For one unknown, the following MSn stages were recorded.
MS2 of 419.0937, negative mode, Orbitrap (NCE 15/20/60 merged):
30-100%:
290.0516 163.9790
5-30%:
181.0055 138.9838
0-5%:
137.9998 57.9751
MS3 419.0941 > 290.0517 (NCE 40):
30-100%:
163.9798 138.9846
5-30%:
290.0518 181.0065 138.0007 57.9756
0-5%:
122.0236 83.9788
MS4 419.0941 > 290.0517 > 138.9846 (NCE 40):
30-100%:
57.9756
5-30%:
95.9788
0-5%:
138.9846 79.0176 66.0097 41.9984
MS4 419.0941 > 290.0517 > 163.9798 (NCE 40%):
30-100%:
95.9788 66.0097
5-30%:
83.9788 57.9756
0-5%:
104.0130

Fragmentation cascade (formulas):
C17H16FN6O4S- -(C5H7NO3)-> C12H9FN5OS- -(C7H9FN)-> C5N4OS-
Adduct	[M-H]-
Formula	C17H17FN6O4S
Smiles	CC(=O)NC(CSc1nc2c(=O)[nH]c(N)nc2n1Cc1ccc(F)cc1)C(=O)O
